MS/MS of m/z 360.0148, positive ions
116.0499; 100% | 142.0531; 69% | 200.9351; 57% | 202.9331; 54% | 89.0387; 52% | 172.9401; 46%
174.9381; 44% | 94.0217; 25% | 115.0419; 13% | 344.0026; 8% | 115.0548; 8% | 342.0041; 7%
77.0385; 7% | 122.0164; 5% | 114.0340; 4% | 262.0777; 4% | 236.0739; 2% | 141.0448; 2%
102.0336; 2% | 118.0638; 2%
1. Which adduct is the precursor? [M+H]+
2. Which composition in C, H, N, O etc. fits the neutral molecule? C16H11BrFN3O
3. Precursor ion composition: C16H12BrFN3O+
4. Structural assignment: O=C(Nc1ccn(-c2ccccc2)n1)c1c(F)cccc1Br
5. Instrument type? Bruker timsTOF Pro 2
6. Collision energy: 60 eV
7. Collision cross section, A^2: 173.2
